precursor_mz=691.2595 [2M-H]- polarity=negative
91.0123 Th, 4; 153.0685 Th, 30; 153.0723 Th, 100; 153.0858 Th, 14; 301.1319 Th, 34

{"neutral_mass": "346.1317", "formula": "C21H18N2O3", "precursor_ion": "C42H35N4O6-", "groups": "carboxylic acid; amide; benzene ring; pyridine", "smiles": "CN(Cc1ccccc1-c1ccccc1)C(=O)c1ccc(C(=O)O)cn1", "instrument": "Bruker timsTOF Pro 2", "collision_energy": "60 eV", "ccs": "250.5"}
